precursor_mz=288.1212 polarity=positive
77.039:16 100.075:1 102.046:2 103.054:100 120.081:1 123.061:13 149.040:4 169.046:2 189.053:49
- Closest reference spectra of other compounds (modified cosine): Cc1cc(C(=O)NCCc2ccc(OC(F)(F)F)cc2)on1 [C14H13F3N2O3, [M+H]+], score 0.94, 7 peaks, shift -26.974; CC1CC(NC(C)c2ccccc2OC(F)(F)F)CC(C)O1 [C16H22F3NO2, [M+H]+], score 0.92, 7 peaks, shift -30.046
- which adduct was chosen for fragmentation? [M+H]+
- Determine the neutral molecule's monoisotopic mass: 287.1133
- Possible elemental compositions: C14H16F3NO2 (+2.1 ppm), C8H18FN3O7 (+3.6 ppm), C11H17N3O6 (+7.6 ppm), C10H23Cl2N3O2 (-9.8 ppm); 31 CHNOPSFCl formulas within 10 ppm
- Molecular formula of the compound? C14H16F3NO2
- Structure, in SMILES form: O=C(NCCc1ccc(OC(F)(F)F)cc1)C1CCC1
- MS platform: Bruker timsTOF Pro 2
- CE: 40 eV
- Collision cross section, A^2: 162.2
